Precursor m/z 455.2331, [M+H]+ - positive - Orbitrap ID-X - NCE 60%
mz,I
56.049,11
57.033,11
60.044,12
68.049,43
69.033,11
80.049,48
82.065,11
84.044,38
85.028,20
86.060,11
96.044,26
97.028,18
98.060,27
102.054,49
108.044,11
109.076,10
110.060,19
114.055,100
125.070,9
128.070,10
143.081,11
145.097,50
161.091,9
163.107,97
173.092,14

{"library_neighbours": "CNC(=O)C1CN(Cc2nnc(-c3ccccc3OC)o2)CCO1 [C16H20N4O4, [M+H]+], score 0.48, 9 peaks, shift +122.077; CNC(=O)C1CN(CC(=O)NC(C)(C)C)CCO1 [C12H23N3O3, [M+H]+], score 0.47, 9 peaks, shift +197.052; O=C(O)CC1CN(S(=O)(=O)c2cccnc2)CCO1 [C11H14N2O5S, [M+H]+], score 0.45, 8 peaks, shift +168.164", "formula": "C17H34N4O10", "precursor_ion": "C17H35N4O10+", "rdbe": "3", "groups": "alcohol, primary amine, glycoside", "name": "ribostamycin", "smiles": "C(N)C1OC(OC2C(N)CC(N)C(O)C2OC2OC(CO)C(O)C2O)C(N)C(O)C1O"}
